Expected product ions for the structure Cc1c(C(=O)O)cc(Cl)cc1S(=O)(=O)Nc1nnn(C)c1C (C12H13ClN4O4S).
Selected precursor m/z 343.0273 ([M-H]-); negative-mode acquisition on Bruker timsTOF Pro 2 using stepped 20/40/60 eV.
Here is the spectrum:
strong (>30%): 111.0681 [C4H7N4-] 175.0295 [C4H7N4O2S-]
medium (5-30%): 133.0293 [C8H5O2-] 188.9780 [C7H6ClO2S-] 232.9683 [C8H6ClO4S-] 299.0376 [C11H12ClN4O2S-] 343.0270 [C12H12ClN4O4S-]
weak (<5%): 89.0393 [C7H5-] 169.0055 [C8H6ClO2-] 271.0328
CCS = 166.7
